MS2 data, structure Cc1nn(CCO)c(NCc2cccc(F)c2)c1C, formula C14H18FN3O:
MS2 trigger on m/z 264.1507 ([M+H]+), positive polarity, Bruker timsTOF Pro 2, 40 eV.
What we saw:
(111.0794,1.000)|(109.0452,0.775)|(124.0874,0.425)|(110.0716,0.413)|(96.0557,0.351)|(218.1091,0.058)
(83.0292,0.055)|(137.0953,0.043)|(136.0874,0.039)|(95.0610,0.030)
CCS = 160.0
